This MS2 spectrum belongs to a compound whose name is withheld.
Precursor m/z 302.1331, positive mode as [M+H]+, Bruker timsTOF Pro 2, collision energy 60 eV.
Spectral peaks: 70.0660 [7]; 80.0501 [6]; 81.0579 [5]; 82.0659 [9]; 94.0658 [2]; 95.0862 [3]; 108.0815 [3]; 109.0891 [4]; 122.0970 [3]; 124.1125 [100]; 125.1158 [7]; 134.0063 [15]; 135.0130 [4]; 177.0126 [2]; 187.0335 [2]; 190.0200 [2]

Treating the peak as [M+H]+ leaves a neutral of 302.1331 - 1.0073 = 301.1258 Da.
Neutral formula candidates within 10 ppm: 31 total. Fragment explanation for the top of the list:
C13H20FN3O2S -0.7 ppm, 80%
C14H24NO2PS -2.4 ppm, 80%
C10H18F3N3O4 +2.9 ppm, 79%
C16H19N3OS +3.1 ppm, 83%
C9H16FN9S +8.2 ppm, 80%
A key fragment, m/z 177.0126, matches C8H5N2OS+ derived from C16H19N3OS and has no counterpart in C9H16FN9S.
On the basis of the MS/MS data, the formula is C16H19N3OS (+3.1 ppm; 9 rings and double bonds).
Working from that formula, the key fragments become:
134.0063 C7H4NS+, loss of C9H16N2O
124.1125 C8H14N+, loss of C8H6N2OS
109.0891 C7H11N+, loss of C9H9N2OS
82.0659 C5H8N+, loss of C11H12N2OS
81.0579 C5H7N+, loss of C11H13N2OS
80.0501 C5H6N+, loss of C11H14N2OS
70.0660 C4H8N+, loss of C12H12N2OS; pyrrolinium (proline/pyrrolidine immonium)
Which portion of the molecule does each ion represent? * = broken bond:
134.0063 *c1nccc2sccc12
124.1125 *C(C1CC1)N1CCCC1
82.0659 *C(*)N1CCCC1
81.0579 *C(*)N1CCCC1
Everything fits 2-cyclopropyl-2-(pyrrolidin-1-yl)-N-{thieno[3,2-c]pyridin-4-yl}acetamide, C16H19N3OS, SMILES O=C(Nc1nccc2sccc12)C(C1CC1)N1CCCC1.
